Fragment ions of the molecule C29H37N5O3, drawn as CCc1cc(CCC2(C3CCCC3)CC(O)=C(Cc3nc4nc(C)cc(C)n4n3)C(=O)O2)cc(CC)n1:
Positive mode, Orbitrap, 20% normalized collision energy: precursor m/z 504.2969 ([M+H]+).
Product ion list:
162.1269:76[C11H16N+] 442.2976:61[C28H36N5+] 460.3064:146[C28H38N5O+] 486.2861:52[C29H36N5O2+] 504.2958:999[C29H38N5O3+]
